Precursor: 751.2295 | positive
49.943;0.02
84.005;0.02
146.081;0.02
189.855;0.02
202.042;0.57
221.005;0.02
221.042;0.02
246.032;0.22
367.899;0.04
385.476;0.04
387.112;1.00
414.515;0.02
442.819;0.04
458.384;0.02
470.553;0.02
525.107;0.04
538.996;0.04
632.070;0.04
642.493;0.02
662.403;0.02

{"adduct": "[2M+Na]+", "formula": "C16H20N4O4S", "groups": "carboxylic acid; amide; pyrazole; thiazole", "smiles": "Cc1nc(-c2cnn(C)c2)sc1C(=O)N(CC(=O)O)C1CCOCC1", "name": "2-{1-[4-methyl-2-(1-methyl-1H-pyrazol-4-yl)-1,3-thiazol-5-yl]-N-(oxan-4-yl)formamido}acetic acid", "instrument": "Bruker timsTOF Pro 2", "collision_energy": "stepped 20/40/60 eV", "ccs": "268.8"}
